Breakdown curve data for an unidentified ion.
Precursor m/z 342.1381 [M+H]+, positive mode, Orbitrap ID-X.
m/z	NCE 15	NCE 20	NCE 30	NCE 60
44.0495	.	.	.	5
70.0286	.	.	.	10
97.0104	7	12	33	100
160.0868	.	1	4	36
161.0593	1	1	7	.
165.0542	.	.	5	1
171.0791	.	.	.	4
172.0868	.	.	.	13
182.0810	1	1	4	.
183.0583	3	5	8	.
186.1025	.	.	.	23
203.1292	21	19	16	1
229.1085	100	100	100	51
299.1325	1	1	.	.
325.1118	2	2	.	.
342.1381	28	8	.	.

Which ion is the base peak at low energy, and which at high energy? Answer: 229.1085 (C12H13N4O+) and 97.0104 (C5H5S+), respectively.
1. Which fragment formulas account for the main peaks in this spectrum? 229.1085 C12H13N4O+, 203.1292 C11H15N4+, 186.1025 C11H12N3+, 172.0868 C10H10N3+, 160.0868 C9H10N3+, 97.0104 C5H5S+, 70.0286 C3H4NO+
2. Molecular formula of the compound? C17H19N5OS
3. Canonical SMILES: Cc1cc(-c2cccnc2)nn1CCNC(=O)NCc1cccs1
